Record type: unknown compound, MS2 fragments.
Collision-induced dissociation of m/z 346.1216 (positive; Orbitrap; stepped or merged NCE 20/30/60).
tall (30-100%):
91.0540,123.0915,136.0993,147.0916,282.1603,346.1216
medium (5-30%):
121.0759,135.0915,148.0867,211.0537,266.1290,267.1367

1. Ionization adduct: [M+H]+
2. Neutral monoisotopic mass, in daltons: 345.1147
3. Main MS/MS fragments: 282.1603 C17H20N3O+; 267.1367 C16H17N3O+; 266.1290 C16H16N3O+; 211.0537 C9H11N2O2S+; 147.0916 C9H11N2+; 136.0993 C8H12N2+; 135.0915 C8H11N2+; 91.0540 C7H7+
4. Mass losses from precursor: O2S (sulfur dioxide) to 282.1603
5. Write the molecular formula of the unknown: C17H19N3O3S
6. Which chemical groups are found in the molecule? amide, aniline nitrogen, sulfonamide, benzene ring
7. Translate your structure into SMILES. Cc1cc2c(cc1NC(=O)Cc1ccccc1)N(C)S(=O)(=O)N2C
